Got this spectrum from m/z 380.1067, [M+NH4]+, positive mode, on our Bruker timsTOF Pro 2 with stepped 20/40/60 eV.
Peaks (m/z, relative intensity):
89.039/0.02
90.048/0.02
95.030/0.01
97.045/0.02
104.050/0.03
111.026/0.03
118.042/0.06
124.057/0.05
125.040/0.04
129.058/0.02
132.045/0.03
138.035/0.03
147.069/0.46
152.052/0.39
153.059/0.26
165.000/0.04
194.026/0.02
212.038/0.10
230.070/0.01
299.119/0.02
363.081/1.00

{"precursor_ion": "C17H19FN3O4S+", "fragments": "363.081 C17H16FN2O4S+; 152.052 C8H7FNO+; 124.057 C7H7FN+", "formula": "C17H15FN2O4S", "rdbe": "11", "smiles": "O=C1NCCc2ccc(S(=O)(=O)N3CCOc4ccc(F)cc43)cc21"}
